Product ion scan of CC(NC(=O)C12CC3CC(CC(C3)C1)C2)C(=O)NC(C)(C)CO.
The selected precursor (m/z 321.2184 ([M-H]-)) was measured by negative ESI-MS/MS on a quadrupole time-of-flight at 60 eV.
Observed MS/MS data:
319.2026 / 15, 250.1477 / 6, 249.1577 / 8, 233.1427 / 3, 232.1331 / 11, 231.1522 / 4, 204.1441 / 5, 204.1389 / 38, 178.1245 / 100, 177.1277 / 22, 88.0772 / 7
CCS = 184.9
